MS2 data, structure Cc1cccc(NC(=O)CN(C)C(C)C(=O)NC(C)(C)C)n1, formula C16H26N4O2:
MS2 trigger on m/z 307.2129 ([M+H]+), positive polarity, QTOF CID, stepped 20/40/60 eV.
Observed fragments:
70.0655[0.036];86.0603[0.235];92.0497[0.137];98.0604[0.091];109.0764[0.199];115.0869[0.229];121.0763[0.190];135.0553[0.028];135.0920[0.149];149.0715[1.000]
159.1493[0.024];171.1497[0.405];188.1188[0.059];206.1294[0.271];307.2135[0.439]
CCS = 177.1
